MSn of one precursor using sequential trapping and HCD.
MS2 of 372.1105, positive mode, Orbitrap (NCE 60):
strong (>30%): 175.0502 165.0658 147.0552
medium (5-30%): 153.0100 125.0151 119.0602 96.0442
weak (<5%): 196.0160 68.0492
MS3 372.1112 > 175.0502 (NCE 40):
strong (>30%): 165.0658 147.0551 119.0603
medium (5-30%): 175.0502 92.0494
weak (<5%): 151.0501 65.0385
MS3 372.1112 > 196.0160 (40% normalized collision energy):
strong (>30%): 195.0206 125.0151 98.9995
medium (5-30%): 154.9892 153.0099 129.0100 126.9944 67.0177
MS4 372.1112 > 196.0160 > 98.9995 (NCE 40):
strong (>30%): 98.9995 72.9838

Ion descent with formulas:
C19H19ClN3O3+ -(C10H12ClNO)-> C9H7N2O2+
C19H19ClN3O3+ -(C10H12N2O)-> C9H7ClNO2+ -(C4H3NO2)-> C5H4Cl+
{"adduct": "[M+H]+", "formula": "C19H18ClN3O3", "smiles": "Cn1c(=O)[nH]c2cc(C(=O)N3CCC(Oc4ccccc4Cl)C3)ccc21"}
